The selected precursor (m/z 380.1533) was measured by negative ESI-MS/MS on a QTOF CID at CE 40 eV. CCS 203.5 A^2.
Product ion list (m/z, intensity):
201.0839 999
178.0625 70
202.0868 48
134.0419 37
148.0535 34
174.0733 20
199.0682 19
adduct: [M-H]-
neutral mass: 381.1601
precursor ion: C20H19FN5O2-
fragments: 201.0839 C12H10FN2-; 178.0625 C8H8N3O2-
formula: C20H20FN5O2
rdbe: 13
groups: amide; benzene ring; pyrazole; aryl fluoride
smiles: O=C(Nc1cc(C2CCCO2)n[nH]1)c1nn(-c2cccc(F)c2)c2c1CCC2
name: 1-(3-fluorophenyl)-N-[3-(oxolan-2-yl)-1H-pyrazol-5-yl]-1H,4H,5H,6H-cyclopenta[c]pyrazole-3-carboxamide
